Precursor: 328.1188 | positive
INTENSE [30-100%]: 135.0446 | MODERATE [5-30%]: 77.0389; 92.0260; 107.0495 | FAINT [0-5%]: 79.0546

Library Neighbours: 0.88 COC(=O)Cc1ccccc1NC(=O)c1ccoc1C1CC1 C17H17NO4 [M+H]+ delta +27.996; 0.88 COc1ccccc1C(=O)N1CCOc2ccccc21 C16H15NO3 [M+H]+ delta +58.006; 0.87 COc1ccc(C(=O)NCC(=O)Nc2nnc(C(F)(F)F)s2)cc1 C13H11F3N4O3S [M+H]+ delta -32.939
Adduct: [M+H]+
Formula: C18H17NO5
Smiles: COC(=O)C1CN(C(=O)c2cccc(OC)c2)c2ccccc2O1
Instrument: Bruker timsTOF Pro 2
Collision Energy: stepped 20/40/60 eV
Ccs: 170.0
